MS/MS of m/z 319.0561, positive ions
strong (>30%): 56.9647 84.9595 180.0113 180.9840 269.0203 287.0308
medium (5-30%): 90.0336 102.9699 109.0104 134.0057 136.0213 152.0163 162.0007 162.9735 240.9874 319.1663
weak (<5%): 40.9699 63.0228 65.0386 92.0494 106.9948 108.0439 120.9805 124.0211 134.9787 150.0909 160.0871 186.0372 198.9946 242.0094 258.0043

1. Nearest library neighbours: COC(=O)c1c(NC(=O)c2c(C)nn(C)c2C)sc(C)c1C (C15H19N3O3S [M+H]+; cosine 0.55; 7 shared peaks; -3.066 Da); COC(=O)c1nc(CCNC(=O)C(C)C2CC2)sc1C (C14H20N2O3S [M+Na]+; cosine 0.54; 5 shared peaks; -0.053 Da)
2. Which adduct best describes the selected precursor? [M+H]+
3. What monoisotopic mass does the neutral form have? 318.0497
4. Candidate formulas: C10H14F4N2OS2 (+1.4 ppm), C17H15ClO2S (+2.2 ppm), C15H14N2O2S2 (-2.7 ppm), C15H8F6O (+2.8 ppm); 43 CHNOPSFCl formulas within 5 ppm
5. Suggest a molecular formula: C15H14N2O2S2
6. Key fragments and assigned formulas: 287.0308 C14H11N2OS2+, 269.0203 C14H9N2S2+, 162.0007 C8H4NOS+, 152.0163 C7H6NOS+, 136.0213 C7H6NS+, 134.0057 C7H4NS+, 109.0104 C6H5S+, 106.9948 C6H3S+
7. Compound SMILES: c1ccc2sc(C(=O)NCC(OC)c3ccsc3)nc2c1
8. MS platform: Orbitrap ID-X, MSn scans merged into one pseudo-MS2
9. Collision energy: stepped or merged NCE 20/30/40/60
